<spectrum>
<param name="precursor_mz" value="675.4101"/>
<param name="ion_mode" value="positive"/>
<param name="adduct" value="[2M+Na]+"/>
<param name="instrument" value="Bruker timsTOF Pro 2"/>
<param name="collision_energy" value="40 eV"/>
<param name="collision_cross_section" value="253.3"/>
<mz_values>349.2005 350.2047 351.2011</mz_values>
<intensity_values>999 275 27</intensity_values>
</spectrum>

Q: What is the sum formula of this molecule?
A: C19H26N4O
Q: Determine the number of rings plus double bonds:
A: 9
